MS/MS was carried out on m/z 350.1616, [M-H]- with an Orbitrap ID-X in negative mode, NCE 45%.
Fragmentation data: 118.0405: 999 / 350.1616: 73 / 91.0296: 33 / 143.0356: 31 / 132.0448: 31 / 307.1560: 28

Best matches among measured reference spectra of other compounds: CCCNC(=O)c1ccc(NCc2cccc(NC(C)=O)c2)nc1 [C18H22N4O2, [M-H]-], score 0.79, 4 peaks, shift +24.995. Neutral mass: 351.1695. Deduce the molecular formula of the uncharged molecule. C19H21N5O2. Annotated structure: Cc1cc(C(=O)NCC(C)C)ccc1NC(=O)c1ccc2[nH]ncc2n1.
